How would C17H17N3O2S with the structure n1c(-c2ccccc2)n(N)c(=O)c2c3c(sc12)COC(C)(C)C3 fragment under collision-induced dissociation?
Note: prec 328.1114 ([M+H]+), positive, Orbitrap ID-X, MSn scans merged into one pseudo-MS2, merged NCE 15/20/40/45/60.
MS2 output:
(66.046; 0.08) (104.049; 0.08) (110.018; 0.12) (119.060; 0.14) (212.053; 0.20) (241.056; 0.48) (270.070; 0.38) (328.111; 1.00)
